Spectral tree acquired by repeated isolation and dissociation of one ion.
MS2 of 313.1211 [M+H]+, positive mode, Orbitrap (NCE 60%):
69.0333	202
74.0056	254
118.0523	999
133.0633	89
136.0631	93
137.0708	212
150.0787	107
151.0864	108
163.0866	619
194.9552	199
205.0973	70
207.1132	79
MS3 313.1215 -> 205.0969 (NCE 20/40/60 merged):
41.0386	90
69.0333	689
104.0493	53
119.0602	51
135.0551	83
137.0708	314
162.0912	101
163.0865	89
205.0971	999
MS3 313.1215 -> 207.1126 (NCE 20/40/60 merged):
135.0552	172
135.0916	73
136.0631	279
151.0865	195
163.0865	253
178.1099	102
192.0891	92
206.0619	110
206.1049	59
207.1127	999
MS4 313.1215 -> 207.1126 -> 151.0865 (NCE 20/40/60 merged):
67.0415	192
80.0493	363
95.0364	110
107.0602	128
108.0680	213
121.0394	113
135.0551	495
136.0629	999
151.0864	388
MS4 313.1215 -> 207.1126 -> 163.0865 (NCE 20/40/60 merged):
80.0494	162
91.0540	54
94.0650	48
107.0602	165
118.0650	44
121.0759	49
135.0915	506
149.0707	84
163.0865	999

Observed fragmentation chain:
C14H21N2O4S+ -(C3H8O2S)-> C11H13N2O2+
C14H21N2O4S+ -(C3H6O2S)-> C11H15N2O2+ -(C3H4O)-> C8H11N2O+
C14H21N2O4S+ -(C3H6O2S)-> C11H15N2O2+ -(C2H4O)-> C9H11N2O+
- Identify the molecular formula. C14H20N2O4S
- Annotated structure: CC(C)S(=O)(=O)Nc1ccc(N2CCCC2=O)c(OC)c1
